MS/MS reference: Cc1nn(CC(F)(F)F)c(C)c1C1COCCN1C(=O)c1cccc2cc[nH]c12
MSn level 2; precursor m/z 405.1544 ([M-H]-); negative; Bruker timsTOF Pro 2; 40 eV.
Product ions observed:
110.041	11
116.051	99	C8H6N-
131.062	4	C8H7N2-
136.064	40	C7H8N2O-
138.035	3
159.057	4	C9H7N2O-
160.040	100
179.063	15	C9H8FN2O-
185.072	15	C11H9N2O-
199.069	38	C9H9F2N2O-
219.075	30	C9H10F3N2O-
Collision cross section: 189.3
